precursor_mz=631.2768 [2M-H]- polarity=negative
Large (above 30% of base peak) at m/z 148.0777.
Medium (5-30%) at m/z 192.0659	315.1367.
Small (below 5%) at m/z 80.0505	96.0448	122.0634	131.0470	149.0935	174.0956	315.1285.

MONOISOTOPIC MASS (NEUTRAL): 316.1423. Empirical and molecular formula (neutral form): C17H20N2O4. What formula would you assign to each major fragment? 315.1367 C17H19N2O4-, 192.0659 C10H10NO3-, 148.0777 C9H10NO-, 96.0448 C5H6NO-. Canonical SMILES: Cc1noc(C)c1C(C)NC(=O)CCc1ccc(C(=O)O)cc1. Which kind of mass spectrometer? Bruker timsTOF Pro 2. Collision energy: 60 eV. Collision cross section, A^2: 249.1.
